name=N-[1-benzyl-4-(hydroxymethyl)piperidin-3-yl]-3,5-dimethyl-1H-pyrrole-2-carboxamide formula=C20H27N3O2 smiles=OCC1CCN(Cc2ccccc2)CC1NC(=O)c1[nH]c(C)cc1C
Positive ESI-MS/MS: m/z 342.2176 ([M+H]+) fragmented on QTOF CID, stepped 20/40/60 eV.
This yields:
342.218:63 325.192:8 247.145:37 221.166:57 204.139:81 186.128:5 122.061:84 96.081:4 94.066:12 91.055:100 77.039:3
